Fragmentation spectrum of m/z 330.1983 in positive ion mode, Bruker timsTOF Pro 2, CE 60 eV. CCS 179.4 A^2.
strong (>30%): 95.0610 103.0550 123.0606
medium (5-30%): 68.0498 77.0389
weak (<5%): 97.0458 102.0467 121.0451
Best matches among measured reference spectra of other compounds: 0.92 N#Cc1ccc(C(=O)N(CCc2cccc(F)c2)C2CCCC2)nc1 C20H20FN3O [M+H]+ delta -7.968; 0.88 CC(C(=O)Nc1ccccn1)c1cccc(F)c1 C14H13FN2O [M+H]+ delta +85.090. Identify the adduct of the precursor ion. [M+H]+. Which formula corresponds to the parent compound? C19H24FN3O. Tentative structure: c1cc(F)cc(CCN(C(=O)Cc2cnn(C)c2)C2CCCC2)c1.
